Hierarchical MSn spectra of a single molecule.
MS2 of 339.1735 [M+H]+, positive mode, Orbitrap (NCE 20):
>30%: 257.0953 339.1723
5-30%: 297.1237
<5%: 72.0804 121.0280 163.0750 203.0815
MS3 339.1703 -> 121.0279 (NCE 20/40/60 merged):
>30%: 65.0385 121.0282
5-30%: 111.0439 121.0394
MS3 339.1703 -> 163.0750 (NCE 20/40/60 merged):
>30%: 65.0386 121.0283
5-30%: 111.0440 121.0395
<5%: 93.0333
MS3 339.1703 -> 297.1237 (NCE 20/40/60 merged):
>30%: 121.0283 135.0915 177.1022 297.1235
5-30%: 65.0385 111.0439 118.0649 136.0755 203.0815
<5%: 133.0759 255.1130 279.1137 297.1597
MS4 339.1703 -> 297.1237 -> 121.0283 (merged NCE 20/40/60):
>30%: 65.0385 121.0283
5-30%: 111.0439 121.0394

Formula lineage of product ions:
C17H27N2O3S+ -(H10S)-> C17H17N2O3+
Question: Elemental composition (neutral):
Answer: C17H26N2O3S
Question: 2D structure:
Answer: CCN(CC)S(=O)(=O)c1ccc(C(=O)NC2CCCCC2)cc1
